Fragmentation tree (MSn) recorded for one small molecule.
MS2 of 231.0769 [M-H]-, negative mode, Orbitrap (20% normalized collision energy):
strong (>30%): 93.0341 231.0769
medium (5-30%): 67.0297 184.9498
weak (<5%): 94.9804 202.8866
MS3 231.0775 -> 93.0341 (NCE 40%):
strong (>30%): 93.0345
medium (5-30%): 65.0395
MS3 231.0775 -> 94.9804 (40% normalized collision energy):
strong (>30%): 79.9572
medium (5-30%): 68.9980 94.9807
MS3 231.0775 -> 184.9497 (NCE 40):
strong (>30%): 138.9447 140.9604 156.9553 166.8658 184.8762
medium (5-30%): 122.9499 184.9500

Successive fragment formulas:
C12H11N2O3- -(C6H6N2O2)-> C6H5O-
Identify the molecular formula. C12H12N2O3
Q: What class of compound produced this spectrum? Benzenoids > Benzene and substituted derivatives > Benzoic acids and derivatives
Compound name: Dazoxiben
Assigned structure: O=C(O)c1ccc(OCCn2ccnc2)cc1
